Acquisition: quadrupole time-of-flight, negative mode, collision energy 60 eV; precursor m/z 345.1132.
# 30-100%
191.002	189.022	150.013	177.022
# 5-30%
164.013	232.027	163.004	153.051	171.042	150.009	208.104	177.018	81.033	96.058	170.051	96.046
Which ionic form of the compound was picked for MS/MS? [M-H]-. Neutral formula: C17H19ClN4O2. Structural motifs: amide, lactam, benzene ring, pyrazole, aryl chloride. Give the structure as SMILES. Cc1c(NC(=O)C2CCCC(=O)N2C)cnn1-c1cccc(Cl)c1.
